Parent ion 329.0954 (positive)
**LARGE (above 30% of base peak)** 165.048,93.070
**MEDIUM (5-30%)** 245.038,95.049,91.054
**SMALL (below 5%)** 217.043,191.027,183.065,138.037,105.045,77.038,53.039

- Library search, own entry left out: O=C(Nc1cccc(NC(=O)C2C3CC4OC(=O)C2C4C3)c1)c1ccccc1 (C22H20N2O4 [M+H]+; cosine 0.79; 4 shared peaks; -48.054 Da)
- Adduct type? [M+H]+
- Computed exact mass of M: 328.0882
- Which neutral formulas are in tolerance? C17H16N2O3S (-0.1 ppm), C9H17F5N2O3S (+0.4 ppm), C19H17ClO3 (+4.6 ppm); 37 CHNOPSFCl formulas within 5 ppm
- Empirical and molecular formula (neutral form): C17H16N2O3S
- Main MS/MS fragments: 245.038 C12H9N2O2S+, 165.048 C8H9N2S+, 95.049 C6H7O+, 93.070 C7H9+, 91.054 C7H7+
- Substructure-indicative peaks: 77.038 = phenyl
- Elucidated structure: Cc1ccc2nc(NC(=O)C3C4CC5OC(=O)C3C5C4)sc2c1
- Instrument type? Orbitrap ID-X
- Energy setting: NCE 60
